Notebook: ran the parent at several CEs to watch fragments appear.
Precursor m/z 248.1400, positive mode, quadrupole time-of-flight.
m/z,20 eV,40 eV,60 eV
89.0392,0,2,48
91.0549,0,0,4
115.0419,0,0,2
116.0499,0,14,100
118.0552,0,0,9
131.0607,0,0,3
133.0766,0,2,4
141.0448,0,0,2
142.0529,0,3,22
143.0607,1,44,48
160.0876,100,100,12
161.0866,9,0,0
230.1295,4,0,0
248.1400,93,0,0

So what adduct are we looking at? [M+H]+. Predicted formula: C13H17N3O2. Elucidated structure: c12ncnc(NC(C)(CO)CO)c1cccc2C.
